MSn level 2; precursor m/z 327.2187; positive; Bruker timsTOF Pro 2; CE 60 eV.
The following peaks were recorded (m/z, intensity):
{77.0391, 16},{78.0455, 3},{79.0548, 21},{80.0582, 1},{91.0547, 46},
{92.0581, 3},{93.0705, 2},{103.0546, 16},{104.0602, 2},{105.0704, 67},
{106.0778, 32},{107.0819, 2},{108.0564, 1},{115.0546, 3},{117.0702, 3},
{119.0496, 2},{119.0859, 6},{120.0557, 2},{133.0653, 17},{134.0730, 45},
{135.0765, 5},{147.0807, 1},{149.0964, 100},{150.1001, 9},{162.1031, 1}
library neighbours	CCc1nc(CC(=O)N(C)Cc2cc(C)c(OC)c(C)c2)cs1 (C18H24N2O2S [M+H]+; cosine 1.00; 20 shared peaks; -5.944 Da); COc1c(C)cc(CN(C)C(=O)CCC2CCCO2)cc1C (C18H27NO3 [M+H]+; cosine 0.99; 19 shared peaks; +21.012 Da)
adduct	[M+H]+
neutral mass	326.2107
formula	C19H26N4O
precursor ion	C19H27N4O+
fragments	149.0964 C10H13O+; 134.0730 C7H8N3+; 106.0778 C8H10+; 105.0704 C8H9+; 91.0547 C7H7+
diagnostic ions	91.0547 = benzyl/tropylium; 77.0391 = phenyl
rdbe	9
smiles	COc1c(C)cc(CNC2CCCN(c3cccnn3)C2)cc1C
